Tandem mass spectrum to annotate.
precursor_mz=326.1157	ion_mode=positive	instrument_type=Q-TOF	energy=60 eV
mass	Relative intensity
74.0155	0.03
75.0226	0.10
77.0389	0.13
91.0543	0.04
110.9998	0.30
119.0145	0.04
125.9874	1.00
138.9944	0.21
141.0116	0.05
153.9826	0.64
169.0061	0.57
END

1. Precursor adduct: [M+H]+
2. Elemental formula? C16H20ClNO4
3. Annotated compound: 2-chloro-N-[(1R,3R)-3-hydroxy-7-oxaspiro[3.5]nonan-1-yl]-6-methoxybenzamide
4. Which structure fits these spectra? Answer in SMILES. C1(NC(=O)c2c(Cl)cccc2OC)CC(O)C12CCOCC2
